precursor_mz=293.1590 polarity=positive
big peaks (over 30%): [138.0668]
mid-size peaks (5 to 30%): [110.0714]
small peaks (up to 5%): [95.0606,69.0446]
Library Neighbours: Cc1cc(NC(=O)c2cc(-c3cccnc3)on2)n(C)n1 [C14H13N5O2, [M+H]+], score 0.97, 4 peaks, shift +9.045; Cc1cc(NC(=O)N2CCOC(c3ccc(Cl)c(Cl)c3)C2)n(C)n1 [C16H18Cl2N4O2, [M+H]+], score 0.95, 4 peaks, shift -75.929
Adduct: [M+H]+
Formula: C12H19F3N4O
Fragments: 138.0668 C6H8N3O+; 110.0714 C5H8N3+
Smiles: CCCCN(CC(F)(F)F)C(=O)Nc1cc(C)nn1C
Instrument: Bruker timsTOF Pro 2
Collision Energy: 40 eV
Ccs: 166.4
